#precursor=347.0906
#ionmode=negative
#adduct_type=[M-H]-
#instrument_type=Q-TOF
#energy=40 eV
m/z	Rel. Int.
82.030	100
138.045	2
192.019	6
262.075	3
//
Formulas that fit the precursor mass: C15H25O3PS2 (-1.1 ppm), C14H21O8P (+1.4 ppm), C9H22ClFN6OS2 (+2.8 ppm), C16H17ClN4O3 (-3.0 ppm); 106 CHNOPSFCl formulas within 10 ppm. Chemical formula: C16H17ClN4O3. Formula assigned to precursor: C16H16ClN4O3-. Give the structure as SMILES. Cc1cc(CNC(=O)NC2CCN(c3cccc(Cl)c3)C2=O)no1.
